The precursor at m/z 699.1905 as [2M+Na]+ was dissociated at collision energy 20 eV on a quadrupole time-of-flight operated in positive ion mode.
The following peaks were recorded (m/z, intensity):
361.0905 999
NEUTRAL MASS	338.1013
FORMULA	C15H16F2N4OS
FRAGMENTS	361.0905 C15H16F2N4NaOS+
